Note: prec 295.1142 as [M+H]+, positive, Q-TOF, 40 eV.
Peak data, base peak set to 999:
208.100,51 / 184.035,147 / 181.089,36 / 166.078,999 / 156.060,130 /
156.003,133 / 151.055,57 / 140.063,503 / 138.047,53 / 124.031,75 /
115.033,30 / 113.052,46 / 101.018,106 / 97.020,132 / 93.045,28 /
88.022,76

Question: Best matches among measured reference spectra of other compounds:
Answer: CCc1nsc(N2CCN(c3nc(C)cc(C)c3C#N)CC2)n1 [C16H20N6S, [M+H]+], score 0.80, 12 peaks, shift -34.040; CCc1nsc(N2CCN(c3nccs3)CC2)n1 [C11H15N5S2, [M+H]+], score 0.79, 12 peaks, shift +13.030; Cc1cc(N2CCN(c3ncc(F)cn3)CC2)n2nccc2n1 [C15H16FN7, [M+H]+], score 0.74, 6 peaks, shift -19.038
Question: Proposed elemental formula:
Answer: C12H15FN6S
Question: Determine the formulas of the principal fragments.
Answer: 166.078 C8H9FN3+, 140.063 C6H7FN3+, 97.020 C4H2FN2+
Question: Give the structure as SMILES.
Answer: CCc1nsc(N2CCN(c3cc(F)ncn3)CC2)n1
Question: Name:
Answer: 4-[4-(3-ethyl-1,2,4-thiadiazol-5-yl)piperazin-1-yl]-6-fluoropyrimidine
